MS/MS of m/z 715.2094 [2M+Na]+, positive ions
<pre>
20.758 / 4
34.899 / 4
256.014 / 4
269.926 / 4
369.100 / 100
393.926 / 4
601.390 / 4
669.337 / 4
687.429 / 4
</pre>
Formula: C16H18N4O3S. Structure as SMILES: CC(=O)N1CCCc2ccc(S(=O)(=O)N(C)c3cccnn3)cc21. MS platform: Bruker timsTOF Pro 2. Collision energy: 60 eV. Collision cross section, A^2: 240.1.
